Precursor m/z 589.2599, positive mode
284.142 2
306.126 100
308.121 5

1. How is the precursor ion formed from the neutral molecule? [2M+Na]+
2. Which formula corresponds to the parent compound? C13H21N3O2S
3. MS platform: Bruker timsTOF Pro 2
4. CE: 20 eV
5. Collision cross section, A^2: 237.7
